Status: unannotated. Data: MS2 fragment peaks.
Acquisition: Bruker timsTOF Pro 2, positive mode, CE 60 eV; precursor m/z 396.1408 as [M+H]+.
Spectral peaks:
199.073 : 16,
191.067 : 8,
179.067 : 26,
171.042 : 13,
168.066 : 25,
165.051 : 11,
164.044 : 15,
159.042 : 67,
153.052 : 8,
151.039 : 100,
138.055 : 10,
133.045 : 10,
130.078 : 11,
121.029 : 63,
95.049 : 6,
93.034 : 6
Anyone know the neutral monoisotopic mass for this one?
395.1344
Precursor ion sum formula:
C20H21F3NO4+
Main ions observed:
199.073 C11H10F3+, 179.067 C11H9F2+, 171.042 C9H6F3+, 165.051 C10H7F2+, 159.042 C8H6F3+, 151.039 C8H7O3+, 130.078 C10H10+, 121.029 C7H5O2+
m/z 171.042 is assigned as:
C9H6F3+
Seeing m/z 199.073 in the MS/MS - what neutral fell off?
C9H11NO4
What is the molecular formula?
C20H20F3NO4
Sum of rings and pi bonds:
10
Substructures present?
amide, benzene ring, furan, trifluoromethyl
Structure, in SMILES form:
O1CCc2c(coc2C(=O)NC2(c3cccc(C(F)(F)F)c3)CCOCC2)C1
